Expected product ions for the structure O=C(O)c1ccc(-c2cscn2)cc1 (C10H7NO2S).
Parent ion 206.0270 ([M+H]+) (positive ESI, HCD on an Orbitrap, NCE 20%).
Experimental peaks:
135.026 4
162.037 17 C9H8NS+
206.027 100 C10H8NO2S+
